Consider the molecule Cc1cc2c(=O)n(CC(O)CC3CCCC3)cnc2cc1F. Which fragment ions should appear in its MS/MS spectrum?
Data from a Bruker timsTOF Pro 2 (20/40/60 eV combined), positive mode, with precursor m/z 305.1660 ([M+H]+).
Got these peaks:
179.062 (100) 305.166 (61) 162.036 (11) 124.057 (7) 109.044 (7) 152.051 (7) 136.056 (5) 134.041 (4)
Collision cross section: 176.0
